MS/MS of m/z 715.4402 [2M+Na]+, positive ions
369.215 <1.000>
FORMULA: C20H30N2O3
PRECURSOR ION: C40H60N4NaO6+
FRAGMENTS: 369.215 C20H30N2NaO3+
INSTRUMENT: Bruker timsTOF Pro 2
COLLISION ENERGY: 40 eV
CCS: 260.5
